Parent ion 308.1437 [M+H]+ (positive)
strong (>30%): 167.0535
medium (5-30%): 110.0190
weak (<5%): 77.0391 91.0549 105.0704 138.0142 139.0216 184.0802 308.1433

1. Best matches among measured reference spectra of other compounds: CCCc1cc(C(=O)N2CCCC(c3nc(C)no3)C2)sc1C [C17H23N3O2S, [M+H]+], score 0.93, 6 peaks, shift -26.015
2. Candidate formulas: C14H26ClNO2S (-2.8 ppm), C15H21N3O2S (+3.2 ppm), C13H23FNO4P (+5.0 ppm), C10H19F2N7S (-8.6 ppm); 32 CHNOPSFCl formulas within 10 ppm
3. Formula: C15H21N3O2S
4. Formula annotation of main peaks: 167.0535 C9H11OS+; 110.0190 C6H6S+
5. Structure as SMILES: C(C)Cc1cc(C(=O)NC(C)(C)c2noc(C)n2)sc1C
6. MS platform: Bruker timsTOF Pro 2
7. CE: stepped 20/40/60 eV
8. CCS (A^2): 176.5
